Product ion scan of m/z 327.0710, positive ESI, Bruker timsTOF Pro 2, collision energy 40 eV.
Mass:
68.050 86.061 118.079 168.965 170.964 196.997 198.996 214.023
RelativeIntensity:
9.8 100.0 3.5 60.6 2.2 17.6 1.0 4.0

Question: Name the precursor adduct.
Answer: [M+H]+
Question: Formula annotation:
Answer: C14H19BrN2O2
Question: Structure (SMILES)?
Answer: c1(CC(C)NC(=O)C2CC(O)CN2)cccc(Br)c1
